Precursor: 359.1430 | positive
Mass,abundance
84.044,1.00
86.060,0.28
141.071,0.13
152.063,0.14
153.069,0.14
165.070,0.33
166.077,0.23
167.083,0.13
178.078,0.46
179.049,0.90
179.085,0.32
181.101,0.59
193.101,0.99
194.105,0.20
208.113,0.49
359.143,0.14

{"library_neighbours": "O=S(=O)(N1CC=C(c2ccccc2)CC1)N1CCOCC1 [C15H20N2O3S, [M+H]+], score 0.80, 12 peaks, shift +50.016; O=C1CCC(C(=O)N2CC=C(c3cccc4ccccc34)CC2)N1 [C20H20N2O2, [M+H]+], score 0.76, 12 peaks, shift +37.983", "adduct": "[M+H]+", "neutral_mass": "358.1351", "formula": "C19H22N2O3S", "precursor_ion": "C19H23N2O3S+", "rdbe": "10", "name": "4-{[4-(naphthalen-1-yl)-1,2,3,6-tetrahydropyridin-1-yl]sulfonyl}morpholine", "smiles": "C1C=C(c2cccc3ccccc23)CCN1S(=O)(=O)N1CCOCC1", "instrument": "Bruker timsTOF Pro 2", "collision_energy": "stepped 20/40/60 eV", "ccs": "184.1"}
